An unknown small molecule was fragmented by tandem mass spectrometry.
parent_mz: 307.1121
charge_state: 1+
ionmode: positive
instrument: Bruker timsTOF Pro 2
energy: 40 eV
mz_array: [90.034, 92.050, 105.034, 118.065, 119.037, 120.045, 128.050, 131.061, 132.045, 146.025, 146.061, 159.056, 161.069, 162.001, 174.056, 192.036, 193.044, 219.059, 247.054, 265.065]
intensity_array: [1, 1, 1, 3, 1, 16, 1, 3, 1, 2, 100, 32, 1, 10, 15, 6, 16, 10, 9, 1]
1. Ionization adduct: [M+H]+
2. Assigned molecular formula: C15H18N2O3S
3. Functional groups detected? ester, thioether, benzene ring, pyrimidine
4. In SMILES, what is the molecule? CCCOC(=O)C(C)Sc1nc2ccccc2c(=O)n1C
